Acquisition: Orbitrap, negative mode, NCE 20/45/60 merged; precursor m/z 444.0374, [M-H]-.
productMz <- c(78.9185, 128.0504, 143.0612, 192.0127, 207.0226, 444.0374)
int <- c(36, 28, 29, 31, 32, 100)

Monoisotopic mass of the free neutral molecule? 445.0460. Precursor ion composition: C20H19BrN3O2S-. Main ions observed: 207.0226 C9H7N2O2S-; 192.0127 C9H6NO2S-; 78.9185 Br-. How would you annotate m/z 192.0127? C9H6NO2S-. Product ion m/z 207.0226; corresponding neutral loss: C11H12BrN. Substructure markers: 78.9185 = bromide. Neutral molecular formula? C20H20BrN3O2S. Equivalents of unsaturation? 12. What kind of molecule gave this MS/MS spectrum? Organoheterocyclic compounds / Isoquinolines and derivatives. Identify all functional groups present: secondary amine; sulfonamide; benzene ring; pyridine; aryl bromide. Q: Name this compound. h-89. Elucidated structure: O=S(=O)(NCCNCC=Cc1ccc(Br)cc1)c1cccc2cnccc12.
